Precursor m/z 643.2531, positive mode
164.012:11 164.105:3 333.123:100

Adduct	[2M+Na]+
Neutral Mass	310.1329
Formula	C15H19FN2O4
Groups	carboxylic acid; amide; pyridine; aryl fluoride
Name	3-ethoxy-1-(5-fluoropyridine-2-amido)-2,2-dimethylcyclobutane-1-carboxylic acid
Smiles	CCOC1CC(NC(=O)c2ccc(F)cn2)(C(=O)O)C1(C)C
Instrument	Bruker timsTOF Pro 2
Collision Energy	stepped 20/40/60 eV
Ccs	255.5
